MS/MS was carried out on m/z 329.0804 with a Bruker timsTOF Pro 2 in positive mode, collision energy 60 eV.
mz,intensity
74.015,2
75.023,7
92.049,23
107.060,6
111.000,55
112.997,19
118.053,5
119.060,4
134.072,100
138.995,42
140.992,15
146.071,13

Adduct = [M+H]+
Formula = C16H13ClN4O2
Smiles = O=C(CNC(=O)c1cccc(Cl)c1)Nc1nc2ccccc2[nH]1
